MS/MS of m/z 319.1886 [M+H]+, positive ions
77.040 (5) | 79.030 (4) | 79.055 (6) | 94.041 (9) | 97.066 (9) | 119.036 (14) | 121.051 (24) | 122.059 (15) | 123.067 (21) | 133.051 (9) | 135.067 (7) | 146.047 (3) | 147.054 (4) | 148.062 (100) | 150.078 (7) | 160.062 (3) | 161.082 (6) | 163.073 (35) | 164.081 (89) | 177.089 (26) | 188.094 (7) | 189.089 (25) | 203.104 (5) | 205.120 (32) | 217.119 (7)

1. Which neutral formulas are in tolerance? C15H22N6O2 (+2.8 ppm), C15H30N2OS2 (+4.3 ppm), C20H24F2O (+5.7 ppm), C10H22F4N6O (+6.9 ppm), C12H26N6O2S (-7.8 ppm); 26 CHNOPSFCl formulas within 10 ppm
2. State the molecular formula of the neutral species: C15H22N6O2
3. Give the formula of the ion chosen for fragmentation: C15H23N6O2+
4. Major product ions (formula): 205.120 C9H13N6+; 189.089 C8H9N6+; 177.089 C7H9N6+; 163.073 C6H7N6+; 148.062 C6H6N5+; 122.059 C7H8NO+; 119.036 C5H3N4+; 97.066 C6H9O+
5. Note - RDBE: 8
6. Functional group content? morpholine; pyrazole; pyrimidine
7. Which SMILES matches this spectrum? CC1CN(c2nc(N)c3cnn(C)c3n2)CC2(CCCOC2)O1
8. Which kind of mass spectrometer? Bruker timsTOF Pro 2
9. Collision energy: 60 eV
10. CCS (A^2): 174.2
